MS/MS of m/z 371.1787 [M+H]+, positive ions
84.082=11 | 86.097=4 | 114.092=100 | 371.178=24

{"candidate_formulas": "C13H28ClFN6OS (-1.0 ppm), C18H24F2N2O4 (+2.7 ppm), C10H23FN8O6 (-2.8 ppm), C26H23FO (-5.1 ppm); 74 CHNOPSFCl formulas within 10 ppm", "formula": "C18H24F2N2O4", "precursor_ion": "C18H25F2N2O4+", "fragments": "114.092 C6H12NO+; 86.097 C5H12N+; 84.082 C5H10N+", "smiles": "CCN1CCOCC1C(=O)N1CCOC(c2cccc(OC(F)F)c2)C1", "instrument": "Bruker timsTOF Pro 2", "collision_energy": "stepped 20/40/60 eV", "ccs": "178.2"}
